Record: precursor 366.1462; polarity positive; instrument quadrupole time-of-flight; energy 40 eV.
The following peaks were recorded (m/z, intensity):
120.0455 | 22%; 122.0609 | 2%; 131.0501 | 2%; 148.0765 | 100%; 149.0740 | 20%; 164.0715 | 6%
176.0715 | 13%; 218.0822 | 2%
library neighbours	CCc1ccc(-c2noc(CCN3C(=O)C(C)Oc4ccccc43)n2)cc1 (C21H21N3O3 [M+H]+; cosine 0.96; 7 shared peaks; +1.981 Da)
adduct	[M+H]+
formula	C20H19N3O4
smiles	COc1ccccc1-c1noc(CCN2C(=O)C(C)Oc3ccccc32)n1
